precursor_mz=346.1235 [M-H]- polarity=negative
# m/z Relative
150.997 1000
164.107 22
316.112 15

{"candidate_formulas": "C17H21N3O3S (+1.2 ppm), C16H26ClNO3S (-4.1 ppm), C13H20F2N5O2P (-4.3 ppm), C14H19F2N3O5 (+4.3 ppm), C14H25N3O3S2 (-8.5 ppm); 71 CHNOPSFCl formulas within 10 ppm", "formula": "C17H21N3O3S", "groups": "urea; furan; thiazole", "smiles": "O=C(Nc1nc2c(s1)COCC2)N1CCCCCC1c1ccco1", "instrument": "Bruker timsTOF Pro 2", "collision_energy": "40 eV", "ccs": "189.9"}
